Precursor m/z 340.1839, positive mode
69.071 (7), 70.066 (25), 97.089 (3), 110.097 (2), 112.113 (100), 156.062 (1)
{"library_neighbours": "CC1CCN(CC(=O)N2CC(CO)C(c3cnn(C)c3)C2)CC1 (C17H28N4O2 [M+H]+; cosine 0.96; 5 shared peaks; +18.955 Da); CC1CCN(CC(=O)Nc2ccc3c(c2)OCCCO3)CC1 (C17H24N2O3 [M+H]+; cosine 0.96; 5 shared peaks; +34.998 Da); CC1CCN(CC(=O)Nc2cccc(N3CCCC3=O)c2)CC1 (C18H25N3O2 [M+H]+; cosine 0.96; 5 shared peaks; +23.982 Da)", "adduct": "[M+H]+", "formula": "C17H23F2N3O2", "precursor_ion": "C17H24F2N3O2+", "fragments": "112.113 C7H14N+; 70.066 C4H8N+; 69.071 C5H9+", "smiles": "CNC(=O)C(NC(=O)CN1CCC(C)CC1)c1ccc(F)c(F)c1", "name": "2-(3,4-difluorophenyl)-N-methyl-2-[2-(4-methylpiperidin-1-yl)acetamido]acetamide", "instrument": "Bruker timsTOF Pro 2", "collision_energy": "60 eV", "ccs": "187.1"}
